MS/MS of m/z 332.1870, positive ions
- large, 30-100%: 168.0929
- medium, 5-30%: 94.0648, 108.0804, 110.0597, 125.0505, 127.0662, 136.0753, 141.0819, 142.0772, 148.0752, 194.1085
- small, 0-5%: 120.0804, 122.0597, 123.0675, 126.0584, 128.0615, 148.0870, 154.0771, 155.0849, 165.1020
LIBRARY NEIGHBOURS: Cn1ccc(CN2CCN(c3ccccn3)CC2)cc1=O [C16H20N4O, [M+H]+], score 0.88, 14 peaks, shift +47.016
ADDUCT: [M+H]+
FORMULA: C17H22FN5O
FRAGMENTS: 194.1085 C10H13FN3+; 168.0929 C8H11FN3+; 148.0752 C9H10NO+; 142.0772 C6H9FN3+; 136.0753 C8H10NO+; 125.0505 C6H6FN2+; 110.0597 C6H8NO+; 94.0648 C6H8N+
NAME: 4-{[4-(5-fluoro-2,6-dimethylpyrimidin-4-yl)piperazin-1-yl]methyl}-1-methyl-1,2-dihydropyridin-2-one
SMILES: C1CN(Cc2ccn(C)c(=O)c2)CCN1c1nc(C)nc(C)c1F
INSTRUMENT: Orbitrap ID-X
COLLISION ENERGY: NCE 60
